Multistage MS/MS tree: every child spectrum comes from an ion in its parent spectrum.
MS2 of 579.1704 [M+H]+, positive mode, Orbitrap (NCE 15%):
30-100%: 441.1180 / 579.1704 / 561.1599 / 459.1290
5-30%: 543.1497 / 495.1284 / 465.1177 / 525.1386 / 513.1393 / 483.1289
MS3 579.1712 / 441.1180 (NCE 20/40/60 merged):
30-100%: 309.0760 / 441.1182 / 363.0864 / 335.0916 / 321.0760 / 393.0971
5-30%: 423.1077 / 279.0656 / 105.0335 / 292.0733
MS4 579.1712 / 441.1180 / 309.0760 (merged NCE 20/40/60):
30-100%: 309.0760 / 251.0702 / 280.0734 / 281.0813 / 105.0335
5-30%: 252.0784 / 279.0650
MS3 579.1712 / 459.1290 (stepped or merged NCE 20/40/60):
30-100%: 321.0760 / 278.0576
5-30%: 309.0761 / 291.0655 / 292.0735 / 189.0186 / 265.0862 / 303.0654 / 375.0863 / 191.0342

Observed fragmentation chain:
C27H31O14+, minus C4H10O5 gives C23H21O9+, minus C5H8O4 gives C18H13O5+
C27H31O14+, minus C4H8O4 gives C23H23O10+
Question: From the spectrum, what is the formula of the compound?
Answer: C27H30O14
Question: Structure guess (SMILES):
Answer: OC1C(O)C(CO)OC(c2c(O)c(C3OC(CO)C(O)C(O)C3O)c3oc(-c4ccccc4)cc(=O)c3c2O)C1O
Question: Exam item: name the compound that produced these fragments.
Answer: chrisin-6,8-C-glycoside
Question: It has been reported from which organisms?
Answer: Passiflora quadrangularis, Lychnophora ericoides
